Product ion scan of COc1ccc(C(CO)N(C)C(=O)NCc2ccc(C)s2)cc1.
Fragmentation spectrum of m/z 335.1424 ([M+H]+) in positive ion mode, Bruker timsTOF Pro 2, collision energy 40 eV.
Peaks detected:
MAJOR (>30%): [91.0545	109.0654	111.0268	119.0498	121.0654	133.0654	151.0759	164.1077]
MODERATE (5-30%): [74.0604	77.0388	105.0703	108.0574	118.0418	123.0811	132.0814	149.0842]
Collision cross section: 183.3
